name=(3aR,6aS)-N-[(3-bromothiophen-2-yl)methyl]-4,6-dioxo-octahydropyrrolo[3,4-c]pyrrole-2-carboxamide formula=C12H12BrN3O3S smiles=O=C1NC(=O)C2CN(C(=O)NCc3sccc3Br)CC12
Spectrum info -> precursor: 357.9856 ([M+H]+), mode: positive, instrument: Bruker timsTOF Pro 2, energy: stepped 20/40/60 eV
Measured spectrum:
m/z:96.0449, RelativeIntensity:4, label:C5H6NO+ / m/z:124.0400, RelativeIntensity:6, label:C6H6NO2+ / m/z:165.0788, RelativeIntensity:4 / m/z:167.0459, RelativeIntensity:100, label:C7H7N2O3+ / m/z:174.9230, RelativeIntensity:31, label:C5H4BrS+ / m/z:196.0736, RelativeIntensity:31, label:C8H10N3O3+
